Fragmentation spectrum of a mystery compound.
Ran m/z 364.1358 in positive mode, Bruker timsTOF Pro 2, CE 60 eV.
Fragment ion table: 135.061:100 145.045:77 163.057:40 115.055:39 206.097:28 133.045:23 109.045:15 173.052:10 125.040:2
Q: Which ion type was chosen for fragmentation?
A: [M+Na]+
Q: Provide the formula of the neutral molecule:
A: C17H24FNO3S
Q: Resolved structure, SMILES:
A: CC(C)(C)N(CCS(C)(=O)=O)C(=O)C1CC1c1ccccc1F
Q: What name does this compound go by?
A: N-tert-butyl-2-(2-fluorophenyl)-N-(2-methanesulfonylethyl)cyclopropane-1-carboxamide
